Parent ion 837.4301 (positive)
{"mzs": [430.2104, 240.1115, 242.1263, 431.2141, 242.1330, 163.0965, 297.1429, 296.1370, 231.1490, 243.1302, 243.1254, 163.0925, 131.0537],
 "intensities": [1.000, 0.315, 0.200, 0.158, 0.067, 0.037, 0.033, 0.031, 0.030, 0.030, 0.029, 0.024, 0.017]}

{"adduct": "[2M+Na]+", "formula": "C24H29N3O3", "precursor_ion": "C48H58N6NaO6+", "fragments": "430.2104 C24H29N3NaO3+, 296.1370 C15H19N3NaO2+, 242.1263 C12H17N3NaO+, 240.1115 C12H15N3NaO+", "groups": "amide; benzene ring; pyridine; piperidine", "smiles": "Cc1ccc(NC(=O)C2CCCN(C(=O)C(C)Oc3ccc4c(c3)CCC4)C2)nc1", "instrument": "Bruker timsTOF Pro 2", "collision_energy": "60 eV", "ccs": "280.3"}
